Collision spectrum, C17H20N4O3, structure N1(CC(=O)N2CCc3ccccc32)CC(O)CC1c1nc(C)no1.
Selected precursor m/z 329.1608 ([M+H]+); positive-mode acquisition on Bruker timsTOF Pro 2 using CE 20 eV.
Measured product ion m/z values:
182.0928:58[C8H12N3O2+] 227.1185:89[C14H15N2O+] 245.1293:999[C14H17N2O2+] 329.1603:32[C17H21N4O3+]
Collision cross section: 180.1
